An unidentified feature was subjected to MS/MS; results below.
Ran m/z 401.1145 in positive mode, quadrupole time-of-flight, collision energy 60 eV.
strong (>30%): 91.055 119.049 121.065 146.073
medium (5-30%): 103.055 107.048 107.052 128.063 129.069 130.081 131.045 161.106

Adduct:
[M+Na]+
Chemical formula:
C18H22N2O5S
Which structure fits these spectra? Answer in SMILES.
COc1ccc(C(NC(=O)c2ccc(CNS(C)(=O)=O)o2)C2CC2)cc1
Known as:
N-[cyclopropyl(4-methoxyphenyl)methyl]-5-(methanesulfonamidomethyl)furan-2-carboxamide
